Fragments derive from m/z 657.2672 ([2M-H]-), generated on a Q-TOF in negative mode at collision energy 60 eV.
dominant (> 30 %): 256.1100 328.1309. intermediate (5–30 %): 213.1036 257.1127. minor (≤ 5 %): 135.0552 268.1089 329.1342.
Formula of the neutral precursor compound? C17H19N3O4. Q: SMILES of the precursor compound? C(=O)(O)CCNC(=O)c1ccc(NC(=O)c2ccc(C)n2C)cc1.
